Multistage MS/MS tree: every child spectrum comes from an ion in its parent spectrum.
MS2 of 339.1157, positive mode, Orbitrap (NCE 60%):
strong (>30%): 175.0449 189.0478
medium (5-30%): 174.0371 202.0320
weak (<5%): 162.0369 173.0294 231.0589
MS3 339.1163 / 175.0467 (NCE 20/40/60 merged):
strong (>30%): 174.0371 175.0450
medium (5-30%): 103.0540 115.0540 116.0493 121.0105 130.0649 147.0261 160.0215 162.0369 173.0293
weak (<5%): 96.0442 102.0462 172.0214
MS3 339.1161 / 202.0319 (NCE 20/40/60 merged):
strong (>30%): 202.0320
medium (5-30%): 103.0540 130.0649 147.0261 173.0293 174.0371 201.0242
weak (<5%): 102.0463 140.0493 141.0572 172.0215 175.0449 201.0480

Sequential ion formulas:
C19H19N2O2S+, minus C8H11NO gives C11H8NOS+
1. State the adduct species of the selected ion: [M+H]+
2. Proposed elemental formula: C19H18N2O2S
3. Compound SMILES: c1cscc1-c1cncc(CNC(=O)COc2ccccc2C)c1
